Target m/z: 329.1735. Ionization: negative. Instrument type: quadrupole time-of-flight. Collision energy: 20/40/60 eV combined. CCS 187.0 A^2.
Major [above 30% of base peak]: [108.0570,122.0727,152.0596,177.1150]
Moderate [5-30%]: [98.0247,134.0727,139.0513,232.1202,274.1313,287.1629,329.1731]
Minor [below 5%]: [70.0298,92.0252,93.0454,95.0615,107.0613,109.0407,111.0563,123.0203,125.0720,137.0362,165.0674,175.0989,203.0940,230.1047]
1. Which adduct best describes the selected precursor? [M-H]-
2. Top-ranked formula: C16H22N6O2
3. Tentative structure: CCc1noc(C)c1NC(=O)N1CCN(c2ccnc(C)n2)CC1
